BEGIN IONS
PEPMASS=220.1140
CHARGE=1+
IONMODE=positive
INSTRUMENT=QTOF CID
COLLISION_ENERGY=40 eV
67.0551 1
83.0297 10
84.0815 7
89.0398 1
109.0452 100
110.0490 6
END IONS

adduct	[M+H-CH3OH]+
formula	C14H18FNO2
smiles	COCC1CCC1NC(=O)Cc1cccc(F)c1
